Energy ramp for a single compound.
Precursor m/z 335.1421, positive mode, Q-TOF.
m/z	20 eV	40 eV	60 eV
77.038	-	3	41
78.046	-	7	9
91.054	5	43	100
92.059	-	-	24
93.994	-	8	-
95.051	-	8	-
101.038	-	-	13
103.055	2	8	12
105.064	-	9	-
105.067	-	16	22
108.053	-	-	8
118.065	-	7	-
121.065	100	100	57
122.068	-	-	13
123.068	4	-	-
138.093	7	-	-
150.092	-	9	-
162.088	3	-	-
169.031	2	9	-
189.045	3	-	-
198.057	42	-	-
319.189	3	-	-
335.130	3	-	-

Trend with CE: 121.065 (C8H9O+) dominant early, 91.054 (C7H7+) dominant late.
adduct	[M+H]+
fragments	198.057 C9H12NO2S+; 121.065 C8H9O+; 103.055 C8H7+; 101.038 C8H5+; 91.054 C7H7+; 77.038 C6H5+
formula	C17H22N2O3S
smiles	CNS(=O)(=O)c1cccc(C(C)NCc2cccc(OC)c2)c1
